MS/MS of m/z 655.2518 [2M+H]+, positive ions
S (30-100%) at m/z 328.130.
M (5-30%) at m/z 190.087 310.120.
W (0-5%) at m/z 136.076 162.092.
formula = C17H17N3O4
fragments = 328.130 C17H18N3O4+; 310.120 C17H16N3O3+; 190.087 C11H12NO2+
rdbe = 11
smiles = COc1ccccc1N1CCC(NC(=O)c2cc[nH]c(=O)c2)C1=O
instrument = Bruker timsTOF Pro 2
collision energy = 40 eV
ccs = 252.1
